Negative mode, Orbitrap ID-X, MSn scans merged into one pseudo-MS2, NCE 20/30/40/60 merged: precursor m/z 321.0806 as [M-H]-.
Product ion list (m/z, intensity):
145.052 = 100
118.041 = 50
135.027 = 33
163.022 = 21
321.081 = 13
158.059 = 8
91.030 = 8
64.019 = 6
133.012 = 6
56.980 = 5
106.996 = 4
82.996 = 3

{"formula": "C17H14N4OS", "precursor_ion": "C17H13N4OS-", "fragments": "163.022 C9H7OS-; 158.059 C8H6N4-; 145.052 C7H5N4-; 135.027 C8H7S-; 133.012 C8H5S-", "groups": "pyridine; furan; thiophene; pyrimidine", "smiles": "c1coc(C(CNc2ncnc3ncccc23)c2ccsc2)c1"}
